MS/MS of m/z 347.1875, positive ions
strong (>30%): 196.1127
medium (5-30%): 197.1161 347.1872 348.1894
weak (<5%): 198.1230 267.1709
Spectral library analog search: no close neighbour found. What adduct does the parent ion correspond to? [M+H]+. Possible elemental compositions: C21H22N4O (+2.5 ppm), C12H29Cl2FN6 (-3.6 ppm), C13H29F2N2O4P (-8.9 ppm); 43 CHNOPSFCl formulas within 10 ppm. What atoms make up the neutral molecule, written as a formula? C21H22N4O. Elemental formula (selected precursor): C21H23N4O+. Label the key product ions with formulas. 196.1127 C14H14N+. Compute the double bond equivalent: 13. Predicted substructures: amide, benzene ring, pyridine. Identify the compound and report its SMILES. CCN(C(=O)c1cnccn1)C(c1cccnc1)c1cc(C)cc(C)c1. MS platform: Bruker timsTOF Pro 2. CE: 20 eV. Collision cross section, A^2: 190.9.
